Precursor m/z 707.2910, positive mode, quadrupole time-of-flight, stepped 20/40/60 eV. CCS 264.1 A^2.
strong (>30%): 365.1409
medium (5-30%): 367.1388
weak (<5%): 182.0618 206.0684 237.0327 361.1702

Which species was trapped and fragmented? [2M+Na]+. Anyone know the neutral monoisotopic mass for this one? 342.1514. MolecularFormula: C18H22N4OS. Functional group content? amide, thioether, benzene ring, pyridine. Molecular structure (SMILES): c1ccc2c(c1)c(C)cc1nnc(SCC(=O)NC(CC)CC)n12.
